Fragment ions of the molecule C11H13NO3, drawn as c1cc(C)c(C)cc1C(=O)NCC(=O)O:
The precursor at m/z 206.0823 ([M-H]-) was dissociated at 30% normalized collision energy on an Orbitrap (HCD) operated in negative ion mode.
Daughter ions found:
Abundant, above 30% of base peak: 105.0709 162.0922
Less abundant, 5-30%: 160.0765 206.0817
Low abundance, below 5%: 56.0140 149.0606
